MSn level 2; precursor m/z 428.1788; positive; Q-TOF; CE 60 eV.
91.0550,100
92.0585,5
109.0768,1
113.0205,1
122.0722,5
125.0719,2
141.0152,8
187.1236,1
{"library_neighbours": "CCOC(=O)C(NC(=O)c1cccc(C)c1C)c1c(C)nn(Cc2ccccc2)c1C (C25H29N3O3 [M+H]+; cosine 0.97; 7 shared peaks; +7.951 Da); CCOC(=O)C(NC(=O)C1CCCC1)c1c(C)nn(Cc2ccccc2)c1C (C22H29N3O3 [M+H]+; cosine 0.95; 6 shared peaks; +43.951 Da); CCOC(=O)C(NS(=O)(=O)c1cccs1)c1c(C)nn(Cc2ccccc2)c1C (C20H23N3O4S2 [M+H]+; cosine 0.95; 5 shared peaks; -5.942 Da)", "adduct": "[M+H]+", "candidate_formulas": "C23H23F2N3O3 (+1.8 ppm), C10H28ClF2N9O3S (+5.3 ppm), C21H23ClFN7 (+6.5 ppm); 145 CHNOPSFCl formulas within 10 ppm", "formula": "C23H23F2N3O3", "fragments": "141.0152 C7H3F2O+", "smiles": "CCOC(=O)C(NC(=O)c1ccc(F)cc1F)c1c(C)nn(Cc2ccccc2)c1C"}
